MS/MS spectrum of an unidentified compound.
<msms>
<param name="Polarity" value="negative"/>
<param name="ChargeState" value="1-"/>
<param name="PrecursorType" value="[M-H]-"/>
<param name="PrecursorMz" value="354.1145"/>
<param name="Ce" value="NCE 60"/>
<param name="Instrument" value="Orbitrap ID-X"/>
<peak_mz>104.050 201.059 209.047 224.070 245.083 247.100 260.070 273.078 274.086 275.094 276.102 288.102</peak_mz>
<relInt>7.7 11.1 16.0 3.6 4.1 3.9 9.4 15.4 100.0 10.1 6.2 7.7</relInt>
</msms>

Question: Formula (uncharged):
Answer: C20H18FNO4
Question: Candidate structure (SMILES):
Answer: COc1cccc(-c2ccc(NC(=O)C3=C(C(=O)O)CCC3)c(F)c2)c1
Question: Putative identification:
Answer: Vidofludimus
